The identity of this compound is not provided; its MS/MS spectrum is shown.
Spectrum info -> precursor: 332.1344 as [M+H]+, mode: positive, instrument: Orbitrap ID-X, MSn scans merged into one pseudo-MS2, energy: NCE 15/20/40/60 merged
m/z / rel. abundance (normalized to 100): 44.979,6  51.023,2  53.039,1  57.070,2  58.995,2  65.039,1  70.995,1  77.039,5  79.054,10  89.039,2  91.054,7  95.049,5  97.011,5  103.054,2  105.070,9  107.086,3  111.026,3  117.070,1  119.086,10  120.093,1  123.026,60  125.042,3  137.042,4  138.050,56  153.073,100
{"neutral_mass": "331.1276", "fragments": "153.073 C9H13S+, 138.050 C8H10S+, 123.026 C7H7S+, 79.054 C6H7+, 44.979 CHS+", "formula": "C15H25NO3S2", "rdbe": "4", "smiles": "CC(C)(C)c1ccc(CNCC2(O)CCS(=O)(=O)CC2)s1"}
